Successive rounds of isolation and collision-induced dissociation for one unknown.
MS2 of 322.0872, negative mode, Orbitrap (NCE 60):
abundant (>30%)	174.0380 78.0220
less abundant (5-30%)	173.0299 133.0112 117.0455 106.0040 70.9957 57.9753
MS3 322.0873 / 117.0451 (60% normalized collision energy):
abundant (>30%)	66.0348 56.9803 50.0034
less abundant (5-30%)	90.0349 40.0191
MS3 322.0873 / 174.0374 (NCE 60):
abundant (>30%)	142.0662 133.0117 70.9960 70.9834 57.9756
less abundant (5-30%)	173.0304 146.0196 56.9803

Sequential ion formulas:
C15H12N7S-, minus C5H4N6 gives C10H8NS-
1. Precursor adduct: [M-H]-
2. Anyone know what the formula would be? C15H13N7S
3. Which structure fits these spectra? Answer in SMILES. n1c(NCCc2nc(-c3ccccc3)cs2)ccc2nnnn12
